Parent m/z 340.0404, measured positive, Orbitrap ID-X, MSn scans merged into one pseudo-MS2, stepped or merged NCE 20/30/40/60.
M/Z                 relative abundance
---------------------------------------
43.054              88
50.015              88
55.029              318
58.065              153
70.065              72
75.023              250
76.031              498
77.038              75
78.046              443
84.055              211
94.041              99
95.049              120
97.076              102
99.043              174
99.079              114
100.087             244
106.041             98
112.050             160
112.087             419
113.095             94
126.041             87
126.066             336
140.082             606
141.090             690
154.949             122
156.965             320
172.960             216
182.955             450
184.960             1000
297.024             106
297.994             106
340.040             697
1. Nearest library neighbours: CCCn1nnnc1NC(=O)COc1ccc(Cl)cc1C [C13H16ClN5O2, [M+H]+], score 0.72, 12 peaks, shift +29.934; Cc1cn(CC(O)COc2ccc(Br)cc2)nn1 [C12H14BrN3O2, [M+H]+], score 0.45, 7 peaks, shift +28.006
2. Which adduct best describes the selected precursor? [M+H]+
3. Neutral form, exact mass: 339.0331
4. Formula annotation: C12H14BrN5O2
5. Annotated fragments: 184.960 C7H6BrO+, 78.046 C6H6+, 76.031 C6H4+
6. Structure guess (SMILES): CCCn1nnnc1NC(=O)COc1ccc(Br)cc1
